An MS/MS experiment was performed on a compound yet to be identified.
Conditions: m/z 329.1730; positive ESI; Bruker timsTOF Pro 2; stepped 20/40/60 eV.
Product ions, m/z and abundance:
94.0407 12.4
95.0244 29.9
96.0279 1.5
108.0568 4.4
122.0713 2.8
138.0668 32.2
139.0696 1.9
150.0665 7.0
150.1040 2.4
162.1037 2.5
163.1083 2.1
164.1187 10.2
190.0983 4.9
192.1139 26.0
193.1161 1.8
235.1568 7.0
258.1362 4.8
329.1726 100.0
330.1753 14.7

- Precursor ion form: [M+H]+
- Formula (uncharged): C16H20N6O2
- Please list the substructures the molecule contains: amide; aniline nitrogen; morpholine; pyrrolidine; pyrazole; pyrimidine
- Proposed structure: O=C(c1cc[nH]n1)N1CCOC(c2ccnc(N3CCCC3)n2)C1
